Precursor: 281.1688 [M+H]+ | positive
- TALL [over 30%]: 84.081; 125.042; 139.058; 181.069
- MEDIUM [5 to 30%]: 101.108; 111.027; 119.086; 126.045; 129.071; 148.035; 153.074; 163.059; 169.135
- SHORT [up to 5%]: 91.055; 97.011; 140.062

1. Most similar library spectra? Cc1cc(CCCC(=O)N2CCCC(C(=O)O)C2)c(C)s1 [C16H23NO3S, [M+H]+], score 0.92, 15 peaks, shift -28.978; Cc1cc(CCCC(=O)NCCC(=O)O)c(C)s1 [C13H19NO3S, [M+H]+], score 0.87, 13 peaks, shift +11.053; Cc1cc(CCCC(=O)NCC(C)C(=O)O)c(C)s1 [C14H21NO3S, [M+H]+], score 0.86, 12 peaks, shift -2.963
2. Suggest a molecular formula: C15H24N2OS
3. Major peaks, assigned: 181.069 C10H13OS+; 153.074 C9H13S+; 139.058 C8H11S+; 125.042 C7H9S+; 84.081 C5H10N+
4. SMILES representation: Cc1cc(CCCC(=O)N2CCC(CN)C2)c(C)s1
5. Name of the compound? 1-[3-(aminomethyl)pyrrolidin-1-yl]-4-(2,5-dimethylthiophen-3-yl)butan-1-one
6. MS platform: Bruker timsTOF Pro 2
7. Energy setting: 40 eV
8. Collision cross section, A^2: 162.5
